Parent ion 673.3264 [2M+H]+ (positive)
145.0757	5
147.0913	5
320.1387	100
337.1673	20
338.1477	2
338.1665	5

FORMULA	C19H20N4O2
NAME	3-[2-({[(3-cyanophenyl)methyl](methyl)carbamoyl}amino)ethyl]benzamide
SMILES	CN(Cc1cccc(C#N)c1)C(=O)NCCc1cccc(C(N)=O)c1
INSTRUMENT	Bruker timsTOF Pro 2
COLLISION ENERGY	40 eV
CCS	244.3
